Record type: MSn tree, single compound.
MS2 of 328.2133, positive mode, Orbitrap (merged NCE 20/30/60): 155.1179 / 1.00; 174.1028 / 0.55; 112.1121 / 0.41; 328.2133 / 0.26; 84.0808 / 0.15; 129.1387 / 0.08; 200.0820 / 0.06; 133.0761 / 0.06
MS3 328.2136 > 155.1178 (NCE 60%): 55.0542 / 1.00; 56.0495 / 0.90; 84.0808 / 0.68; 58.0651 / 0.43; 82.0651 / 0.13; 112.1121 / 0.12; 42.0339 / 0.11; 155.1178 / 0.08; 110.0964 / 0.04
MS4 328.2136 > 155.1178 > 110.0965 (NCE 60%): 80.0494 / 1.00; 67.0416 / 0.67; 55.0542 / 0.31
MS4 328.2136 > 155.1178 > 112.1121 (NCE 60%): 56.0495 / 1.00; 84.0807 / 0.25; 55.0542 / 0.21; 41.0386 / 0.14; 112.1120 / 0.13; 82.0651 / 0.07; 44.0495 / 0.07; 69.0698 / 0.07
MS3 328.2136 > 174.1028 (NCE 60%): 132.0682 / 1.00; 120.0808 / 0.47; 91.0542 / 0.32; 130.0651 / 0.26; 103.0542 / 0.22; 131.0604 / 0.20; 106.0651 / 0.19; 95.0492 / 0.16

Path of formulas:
C18H26N5O+ -(C10H11N3)-> C8H15N2O+ -(CH3NO)-> C7H12N+
C18H26N5O+ -(C10H11N3)-> C8H15N2O+ -(CHNO)-> C7H14N+
C18H26N5O+ -(C8H14N2O)-> C10H12N3+
Question: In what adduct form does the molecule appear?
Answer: [M+H]+
Question: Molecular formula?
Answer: C18H25N5O
Question: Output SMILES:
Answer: n1ccc(NC(=O)NC2CCN(CC)CC2)n1-c1ccccc1C
